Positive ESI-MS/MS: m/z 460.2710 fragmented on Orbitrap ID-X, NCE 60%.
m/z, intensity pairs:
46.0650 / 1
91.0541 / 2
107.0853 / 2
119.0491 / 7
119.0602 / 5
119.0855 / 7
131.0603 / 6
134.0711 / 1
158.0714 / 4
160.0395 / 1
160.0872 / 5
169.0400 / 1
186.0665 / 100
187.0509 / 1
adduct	[M+H]+
formula	C27H33N5O2
smiles	Nc1c(C(=O)NCc2ccc(C(=O)NCCCC3CCCCC3)cc2)cnn1-c1ccccc1
